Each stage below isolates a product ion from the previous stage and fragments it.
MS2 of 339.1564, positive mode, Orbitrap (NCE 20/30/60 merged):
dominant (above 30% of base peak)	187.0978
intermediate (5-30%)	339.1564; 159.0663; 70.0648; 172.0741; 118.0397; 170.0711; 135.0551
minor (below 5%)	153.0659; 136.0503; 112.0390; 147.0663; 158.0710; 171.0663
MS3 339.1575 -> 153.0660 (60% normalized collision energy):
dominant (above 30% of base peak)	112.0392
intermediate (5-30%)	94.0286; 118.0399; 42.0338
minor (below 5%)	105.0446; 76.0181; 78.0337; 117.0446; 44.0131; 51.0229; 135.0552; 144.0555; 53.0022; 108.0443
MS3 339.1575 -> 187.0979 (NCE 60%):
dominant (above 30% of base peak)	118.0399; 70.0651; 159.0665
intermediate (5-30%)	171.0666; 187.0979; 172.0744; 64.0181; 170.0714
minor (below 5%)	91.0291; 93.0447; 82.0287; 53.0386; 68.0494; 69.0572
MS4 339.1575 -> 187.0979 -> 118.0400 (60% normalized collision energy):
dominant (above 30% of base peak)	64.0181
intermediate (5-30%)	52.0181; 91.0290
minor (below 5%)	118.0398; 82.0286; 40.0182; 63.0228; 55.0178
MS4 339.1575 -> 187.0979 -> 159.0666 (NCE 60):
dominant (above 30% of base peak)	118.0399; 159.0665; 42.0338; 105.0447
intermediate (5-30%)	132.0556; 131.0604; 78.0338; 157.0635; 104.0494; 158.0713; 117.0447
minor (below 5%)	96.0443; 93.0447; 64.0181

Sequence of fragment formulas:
C17H19N6O2+ -(C10H10N4)-> C7H9N2O2+
C17H19N6O2+ -(C7H8N2O2)-> C10H11N4+ -(C4H7N)-> C6H4N3+
C17H19N6O2+ -(C7H8N2O2)-> C10H11N4+ -(C2H4)-> C8H7N4+
Precursor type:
[M+H]+
Q: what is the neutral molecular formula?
C17H18N6O2
Annotated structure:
CNC(=O)c1cc(OC2CCN(c3ncnc4[nH]ccc34)C2)ccn1
